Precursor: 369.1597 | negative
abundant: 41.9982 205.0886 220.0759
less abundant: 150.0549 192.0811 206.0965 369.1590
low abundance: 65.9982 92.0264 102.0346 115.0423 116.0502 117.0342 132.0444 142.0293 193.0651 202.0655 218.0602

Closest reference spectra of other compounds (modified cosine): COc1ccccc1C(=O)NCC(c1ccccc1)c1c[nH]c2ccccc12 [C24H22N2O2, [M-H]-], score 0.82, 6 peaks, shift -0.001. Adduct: [M-H]-. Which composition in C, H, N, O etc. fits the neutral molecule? C24H22N2O2. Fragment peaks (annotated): 220.0759 C15H10NO-; 206.0965 C15H12N-; 205.0886 C15H11N-; 192.0811 C14H10N-; 150.0549 C8H8NO2-; 41.9982 CNO-. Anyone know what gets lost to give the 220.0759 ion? C9H11NO. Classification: Indoles and derivatives. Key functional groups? amide; methoxy; benzene ring; indole. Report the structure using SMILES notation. COc1cccc(C(=O)NCC(c2ccccc2)c2c[nH]c3ccccc23)c1. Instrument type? Orbitrap ID-X, MSn scans merged into one pseudo-MS2. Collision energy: merged NCE 20/30/40/60.
